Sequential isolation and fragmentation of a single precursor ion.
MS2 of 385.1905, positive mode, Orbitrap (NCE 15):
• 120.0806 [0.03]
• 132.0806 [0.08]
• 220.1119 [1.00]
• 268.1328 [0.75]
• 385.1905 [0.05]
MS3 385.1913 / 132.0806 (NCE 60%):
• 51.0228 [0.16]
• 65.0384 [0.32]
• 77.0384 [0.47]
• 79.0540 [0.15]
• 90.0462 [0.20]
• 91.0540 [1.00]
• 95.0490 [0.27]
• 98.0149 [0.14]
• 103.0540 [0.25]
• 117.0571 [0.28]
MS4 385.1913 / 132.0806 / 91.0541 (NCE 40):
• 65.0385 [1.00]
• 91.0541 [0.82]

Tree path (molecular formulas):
C25H25N2O2+, minus C16H15NO2 gives C9H10N+, minus C2H3N gives C7H7+
How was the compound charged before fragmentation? [M+H]+
What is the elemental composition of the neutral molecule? C25H24N2O2
In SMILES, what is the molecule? Cc1cccc(OCC(=O)NCC(c2ccccc2)c2c[nH]c3ccccc23)c1
